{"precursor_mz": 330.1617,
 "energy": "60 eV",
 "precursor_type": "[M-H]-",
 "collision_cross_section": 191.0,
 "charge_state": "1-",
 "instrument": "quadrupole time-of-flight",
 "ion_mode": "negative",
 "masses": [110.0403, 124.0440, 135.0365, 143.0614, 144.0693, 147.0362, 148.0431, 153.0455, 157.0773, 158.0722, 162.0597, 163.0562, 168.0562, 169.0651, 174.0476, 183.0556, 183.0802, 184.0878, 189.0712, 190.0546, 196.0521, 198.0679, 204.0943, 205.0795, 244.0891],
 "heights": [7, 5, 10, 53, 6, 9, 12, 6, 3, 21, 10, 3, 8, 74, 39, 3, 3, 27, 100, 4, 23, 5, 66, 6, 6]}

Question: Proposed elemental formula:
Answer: C18H22FN3O2
Question: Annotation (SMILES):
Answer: Cc1cc(C)n(-c2ccc(NC(=O)COC3CCCC3)cc2F)n1
